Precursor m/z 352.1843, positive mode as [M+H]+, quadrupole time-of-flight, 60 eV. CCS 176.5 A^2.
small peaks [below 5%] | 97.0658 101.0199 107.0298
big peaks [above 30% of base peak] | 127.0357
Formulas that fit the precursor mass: C10H25ClF3N7O (+2.6 ppm), C18H23F2N3O2 (+3.4 ppm), C10H25N9O3S (-8.8 ppm); 40 CHNOPSFCl formulas within 10 ppm. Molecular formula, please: C18H23F2N3O2. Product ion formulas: 127.0357 C7H5F2+. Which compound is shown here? [1-(2,4-difluorophenyl)propyl][(3-methyl-1,2,4-oxadiazol-5-yl)(oxan-4-yl)methyl]amine. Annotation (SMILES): CCC(NC(c1nc(C)no1)C1CCOCC1)c1ccc(F)cc1F.
